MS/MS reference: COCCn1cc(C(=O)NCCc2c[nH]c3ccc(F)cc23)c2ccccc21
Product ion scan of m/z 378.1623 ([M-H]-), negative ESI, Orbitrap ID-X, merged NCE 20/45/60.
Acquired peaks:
large: m/z 41.998 378.160
medium: m/z 217.096 346.134
small: m/z 134.040 148.056 177.082 185.070
